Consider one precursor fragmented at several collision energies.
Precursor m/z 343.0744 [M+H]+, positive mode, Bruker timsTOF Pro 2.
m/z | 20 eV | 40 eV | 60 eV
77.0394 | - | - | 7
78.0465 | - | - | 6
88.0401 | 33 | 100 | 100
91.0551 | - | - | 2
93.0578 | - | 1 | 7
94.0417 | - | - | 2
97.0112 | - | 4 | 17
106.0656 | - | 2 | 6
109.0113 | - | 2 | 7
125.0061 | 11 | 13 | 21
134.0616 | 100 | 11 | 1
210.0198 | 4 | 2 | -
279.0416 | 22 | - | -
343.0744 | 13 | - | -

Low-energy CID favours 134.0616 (C5H9FNO2+), whereas high-energy CID favours 88.0401 (C3H6NO2+).
Fragment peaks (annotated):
134.0616 C5H9FNO2+; 125.0061 C6H5OS+; 88.0401 C3H6NO2+
Elemental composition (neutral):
C12H14F4N2O3S
Elucidated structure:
O=C(NCCN=S(=O)(c1ccccc1)C(F)(F)F)OCCF
Library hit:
2-fluoroethyl N-(2-{[oxo(phenyl)(trifluoromethyl)-lambda6-sulfanylidene]amino}ethyl)carbamate
